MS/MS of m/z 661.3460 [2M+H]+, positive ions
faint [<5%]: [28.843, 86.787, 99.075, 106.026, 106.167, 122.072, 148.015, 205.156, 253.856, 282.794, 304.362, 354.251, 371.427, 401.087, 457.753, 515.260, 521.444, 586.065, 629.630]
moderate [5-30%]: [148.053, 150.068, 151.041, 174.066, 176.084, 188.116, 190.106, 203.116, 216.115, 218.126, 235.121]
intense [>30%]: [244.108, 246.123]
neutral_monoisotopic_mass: 330.1692. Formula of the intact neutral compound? C17H22N4O3. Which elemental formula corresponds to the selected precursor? C34H45N8O6+. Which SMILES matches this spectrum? CC(c1nc(-c2cc(CN3CCOCC3)c[nH]c2=O)no1)C1CC1. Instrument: Bruker timsTOF Pro 2. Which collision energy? 60 eV. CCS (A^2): 248.0.
